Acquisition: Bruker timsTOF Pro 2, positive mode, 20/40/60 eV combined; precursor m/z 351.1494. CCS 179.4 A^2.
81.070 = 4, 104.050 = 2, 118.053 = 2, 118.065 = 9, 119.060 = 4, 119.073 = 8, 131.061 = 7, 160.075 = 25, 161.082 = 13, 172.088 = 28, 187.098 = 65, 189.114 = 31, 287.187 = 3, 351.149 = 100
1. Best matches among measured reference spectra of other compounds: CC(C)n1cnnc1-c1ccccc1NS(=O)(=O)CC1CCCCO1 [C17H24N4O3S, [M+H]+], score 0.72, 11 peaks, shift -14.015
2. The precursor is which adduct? [M+H]+
3. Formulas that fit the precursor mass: C16H22N4O3S (+2.5 ppm), C15H25Cl2FN4 (-5.4 ppm), C14H27ClF3O2P (+9.1 ppm); 71 CHNOPSFCl formulas within 10 ppm
4. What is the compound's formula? C16H22N4O3S
5. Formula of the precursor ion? C16H23N4O3S+
6. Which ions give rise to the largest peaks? 189.114 C10H13N4+, 187.098 C10H11N4+, 172.088 C10H10N3+, 161.082 C8H9N4+, 81.070 C6H9+
7. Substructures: aniline nitrogen; sulfonamide; benzene ring
8. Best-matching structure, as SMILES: CCn1cnnc1-c1ccccc1NS(=O)(=O)CC1CCCCO1
